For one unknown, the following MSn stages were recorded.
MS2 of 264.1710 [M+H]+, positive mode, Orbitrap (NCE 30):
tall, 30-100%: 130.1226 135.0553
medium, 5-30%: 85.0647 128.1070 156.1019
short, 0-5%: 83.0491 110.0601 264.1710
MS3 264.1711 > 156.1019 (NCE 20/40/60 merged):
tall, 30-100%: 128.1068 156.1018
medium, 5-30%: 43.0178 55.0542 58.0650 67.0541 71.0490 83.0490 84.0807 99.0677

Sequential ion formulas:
C14H22N3O2+ -(C6H8N2)-> C8H14NO2+
Determine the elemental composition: C14H21N3O2
Best-matching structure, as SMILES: CCN(CC1CCCO1)C(=O)Nc1ccncc1C
Proposed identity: 3-ethyl-1-(3-methylpyridin-4-yl)-3-[(oxolan-2-yl)methyl]urea
